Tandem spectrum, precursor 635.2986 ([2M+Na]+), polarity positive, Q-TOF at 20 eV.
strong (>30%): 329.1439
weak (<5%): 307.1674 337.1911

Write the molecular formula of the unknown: C17H20F2N2O.
